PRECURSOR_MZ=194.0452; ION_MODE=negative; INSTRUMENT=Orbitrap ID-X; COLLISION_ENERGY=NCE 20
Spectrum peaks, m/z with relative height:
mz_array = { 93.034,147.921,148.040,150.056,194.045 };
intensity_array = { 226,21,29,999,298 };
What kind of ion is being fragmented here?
[M-H]-
What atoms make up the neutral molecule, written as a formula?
C9H9NO4
Which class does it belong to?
Benzoic acids and derivatives
Which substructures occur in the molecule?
carboxylic acid, amide, phenol, benzene ring
Name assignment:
3-hydroxyhippuric acid
Structure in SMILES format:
O=C(O)CNC(=O)c1cccc(O)c1
